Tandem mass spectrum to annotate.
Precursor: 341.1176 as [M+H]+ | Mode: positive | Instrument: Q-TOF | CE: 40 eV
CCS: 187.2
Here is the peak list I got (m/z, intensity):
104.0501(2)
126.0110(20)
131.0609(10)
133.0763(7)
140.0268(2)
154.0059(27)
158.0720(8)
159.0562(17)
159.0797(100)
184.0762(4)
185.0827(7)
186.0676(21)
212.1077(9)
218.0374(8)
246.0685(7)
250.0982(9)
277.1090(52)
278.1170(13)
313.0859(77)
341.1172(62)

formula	C18H17ClN4O
smiles	CCN(C(=O)c1ccc(-n2cncn2)c(C)c1)c1ccccc1Cl
name	N-(2-chlorophenyl)-N-ethyl-3-methyl-4-(1H-1,2,4-triazol-1-yl)benzamide
